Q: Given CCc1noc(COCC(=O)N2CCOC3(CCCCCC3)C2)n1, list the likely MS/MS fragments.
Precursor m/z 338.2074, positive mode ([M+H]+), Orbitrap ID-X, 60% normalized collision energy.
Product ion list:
43.0290 8
44.0493 15
55.0289 25
56.0493 21
67.0539 100
71.0600 9
74.0597 9
81.0695 17
83.0600 22
86.0597 7
100.0390 13
109.1009 14
